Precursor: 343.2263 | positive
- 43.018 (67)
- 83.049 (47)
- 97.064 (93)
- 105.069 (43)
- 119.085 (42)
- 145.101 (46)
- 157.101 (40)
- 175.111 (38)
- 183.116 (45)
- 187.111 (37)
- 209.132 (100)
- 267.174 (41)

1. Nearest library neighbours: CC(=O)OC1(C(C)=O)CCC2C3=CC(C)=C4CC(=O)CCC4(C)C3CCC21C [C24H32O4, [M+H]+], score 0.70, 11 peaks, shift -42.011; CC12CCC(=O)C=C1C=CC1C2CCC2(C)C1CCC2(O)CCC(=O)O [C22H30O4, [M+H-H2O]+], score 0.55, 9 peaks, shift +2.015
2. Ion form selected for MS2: [M+H]+
3. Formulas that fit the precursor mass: C12H28F2N6O3 (-0.2 ppm), C17H31ClN4O (+1.1 ppm), C22H30O3 (-1.4 ppm), C17H30F4O2 (+2.4 ppm); 12 CHNOPSFCl formulas within 5 ppm
4. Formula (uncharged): C22H30O3
5. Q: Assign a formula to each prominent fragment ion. 209.132 C16H17+; 97.064 C6H9O+; 43.018 C2H3O+
6. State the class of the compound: Steroids and steroid derivatives / Pregnane steroids
7. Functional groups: ketone, alcohol, steroid-type tetracycle
8. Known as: megestrol
9. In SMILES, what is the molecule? CC(=O)C1(O)CCC2C3C=C(C)C4=CC(=O)CCC4(C)C3CCC21C
10. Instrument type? Orbitrap ID-X
11. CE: NCE 60
